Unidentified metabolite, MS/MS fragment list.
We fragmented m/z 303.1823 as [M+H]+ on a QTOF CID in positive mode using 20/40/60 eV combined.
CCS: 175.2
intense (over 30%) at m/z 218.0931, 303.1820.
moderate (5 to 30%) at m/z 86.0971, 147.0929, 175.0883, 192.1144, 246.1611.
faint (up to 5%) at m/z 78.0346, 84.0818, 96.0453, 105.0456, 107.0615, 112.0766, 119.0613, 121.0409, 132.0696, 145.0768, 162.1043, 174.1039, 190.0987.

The [M+H]+ assignment implies a neutral mass of 303.1823 - 1.0073 = 302.1750 Da.
Even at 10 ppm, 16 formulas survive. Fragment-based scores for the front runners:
C16H22N4O2 +2.5 ppm, 100%
C13H26ClF3N2 +4.5 ppm, 58%
C11H23ClN8 +5.3 ppm, 69%
C11H22F4N4O +6.8 ppm, 62%
C9H19FN10O +7.6 ppm, 99%
Record: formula C16H22N4O2; mass accuracy +2.5 ppm; RDBE 8; chosen by fragment support.
Main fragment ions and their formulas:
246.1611 C14H20N3O+, loss of C2H3NO
218.0931 C11H12N3O2+, loss of C5H11N
192.1144 C10H14N3O+, loss of C6H9NO
190.0987 C10H12N3O+, loss of C6H11NO
175.0883 C10H11N2O+, loss of C6H12N2O
147.0929 C9H11N2+, loss of C7H12N2O2
86.0971 C5H12N+, loss of C11H11N3O2
Explained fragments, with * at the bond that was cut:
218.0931 *C(=O)NC1CCCN(c2cccnc2)C1=O
192.1144 *NC1CCCN(c2cccnc2)C1=O
190.0987 *NC1CCCN(c2cccnc2)C1=O
175.0883 *C1CCCN(c2cccnc2)C1=O
We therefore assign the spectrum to CN(CC1CC1)C(=O)NC1CCCN(c2cccnc2)C1=O, a compound of formula C16H22N4O2.
